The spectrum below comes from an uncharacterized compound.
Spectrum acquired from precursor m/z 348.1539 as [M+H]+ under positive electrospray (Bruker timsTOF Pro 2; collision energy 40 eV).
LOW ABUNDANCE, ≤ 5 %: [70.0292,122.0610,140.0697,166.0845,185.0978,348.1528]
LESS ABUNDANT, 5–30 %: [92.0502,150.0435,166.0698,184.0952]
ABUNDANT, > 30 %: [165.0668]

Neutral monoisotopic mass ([M+H]+): 348.1539 - 1.0073 = 347.1466 Da
Taking C15H20F3N3O3 from the 62 candidates at 10 ppm (+2.7 ppm error, RDBE 6).
Peak-by-peak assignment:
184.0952 C7H13F3NO+, loss of C8H8N2O2
166.0845 C7H11F3N+, loss of C8H10N2O3
Annotated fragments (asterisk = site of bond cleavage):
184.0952 *N1CCOC(CC)(C(F)(F)F)C1
Pretty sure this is 2-ethyl-N-(3-methoxy-6-methylpyridin-2-yl)-2-(trifluoromethyl)morpholine-4-carboxamide, C15H20F3N3O3, SMILES CCC1(C(F)(F)F)CN(C(=O)Nc2nc(C)ccc2OC)CCO1.
